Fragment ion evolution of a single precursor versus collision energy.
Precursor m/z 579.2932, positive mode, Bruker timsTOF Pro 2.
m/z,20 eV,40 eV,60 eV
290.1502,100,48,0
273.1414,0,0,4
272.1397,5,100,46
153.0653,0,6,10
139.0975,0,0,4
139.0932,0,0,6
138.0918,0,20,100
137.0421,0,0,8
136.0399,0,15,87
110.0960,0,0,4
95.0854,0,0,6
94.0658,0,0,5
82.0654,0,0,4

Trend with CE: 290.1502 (C15H20N3O3+) dominant early, 138.0918 (C8H12NO+) dominant late.
ADDUCT: [2M+H]+
FRAGMENTS: 290.1502 C15H20N3O3+; 272.1397 C15H18N3O2+; 138.0918 C8H12NO+; 136.0399 C7H6NO2+
FORMULA: C15H19N3O3
SMILES: Cc1ccc(C(=O)NC2CCC(=O)NC23CCC3)c(=O)[nH]1
NAME: 6-methyl-2-oxo-N-{6-oxo-5-azaspiro[3.5]nonan-9-yl}-1,2-dihydropyridine-3-carboxamide
